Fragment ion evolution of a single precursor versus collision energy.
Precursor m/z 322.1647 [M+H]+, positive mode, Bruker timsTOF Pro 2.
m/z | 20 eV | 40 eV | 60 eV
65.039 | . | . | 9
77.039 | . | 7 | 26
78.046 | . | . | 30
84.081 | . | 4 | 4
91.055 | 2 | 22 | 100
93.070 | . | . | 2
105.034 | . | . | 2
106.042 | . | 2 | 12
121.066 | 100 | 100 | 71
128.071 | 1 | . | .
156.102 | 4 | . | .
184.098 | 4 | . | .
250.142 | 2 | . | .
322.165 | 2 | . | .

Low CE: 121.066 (C8H9O+) most intense. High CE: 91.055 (C7H7+) most intense.
Fragments	121.066 C8H9O+; 106.042 C7H6O+; 91.055 C7H7+; 78.046 C6H6+; 77.039 C6H5+
Formula	C17H23NO5
Smiles	c1ccc(OC)cc1COC(C)C(=O)N1CCCCC1C(=O)O
